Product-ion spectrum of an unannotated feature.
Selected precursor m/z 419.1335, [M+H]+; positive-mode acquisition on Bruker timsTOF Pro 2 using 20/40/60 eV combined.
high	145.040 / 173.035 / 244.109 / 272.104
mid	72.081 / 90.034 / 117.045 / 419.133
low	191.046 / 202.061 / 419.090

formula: C20H17F3N4O3
smiles: CCCN(CC(=O)Nc1ccc(F)c(F)c1F)C(=O)c1n[nH]c(=O)c2ccccc12
